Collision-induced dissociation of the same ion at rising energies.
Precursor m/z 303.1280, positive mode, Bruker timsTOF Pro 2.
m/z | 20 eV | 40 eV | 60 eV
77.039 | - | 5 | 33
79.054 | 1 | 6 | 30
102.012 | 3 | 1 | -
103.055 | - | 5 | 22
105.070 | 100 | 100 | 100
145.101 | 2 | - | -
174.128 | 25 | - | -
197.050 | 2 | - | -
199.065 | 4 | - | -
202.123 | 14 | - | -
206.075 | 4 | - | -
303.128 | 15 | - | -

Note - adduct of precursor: [M+H]+. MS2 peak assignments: 202.123 C13H16NO+; 174.128 C12H16N+; 105.070 C8H9+; 103.055 C8H7+; 79.054 C6H7+; 77.039 C6H5+. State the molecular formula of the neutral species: C15H18N4OS. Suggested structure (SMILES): Cc1ccc(CN(CC(=O)Nc2nncs2)C2CC2)cc1.
